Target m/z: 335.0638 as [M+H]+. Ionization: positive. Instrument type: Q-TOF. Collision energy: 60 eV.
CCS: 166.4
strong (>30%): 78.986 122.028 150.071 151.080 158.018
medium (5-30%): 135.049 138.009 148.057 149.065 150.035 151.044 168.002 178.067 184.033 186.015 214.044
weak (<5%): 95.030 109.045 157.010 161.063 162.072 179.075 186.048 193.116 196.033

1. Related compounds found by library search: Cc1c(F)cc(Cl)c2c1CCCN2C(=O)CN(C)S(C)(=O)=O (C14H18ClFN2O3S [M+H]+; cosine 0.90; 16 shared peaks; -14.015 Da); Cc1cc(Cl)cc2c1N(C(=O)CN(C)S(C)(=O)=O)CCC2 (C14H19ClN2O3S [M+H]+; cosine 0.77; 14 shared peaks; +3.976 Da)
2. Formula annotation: C13H16ClFN2O3S
3. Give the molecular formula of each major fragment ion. 214.044 C10H10ClFNO+; 184.033 C9H8ClFN+; 178.067 C10H9FNO+; 158.018 C7H6ClFN+; 150.071 C9H9FN+; 150.035 C8H5FNO+; 122.028 C3H8NO2S+; 78.986 CH3O2S+
4. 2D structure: CN(CC(=O)N1CCCc2ccc(F)c(Cl)c21)S(C)(=O)=O
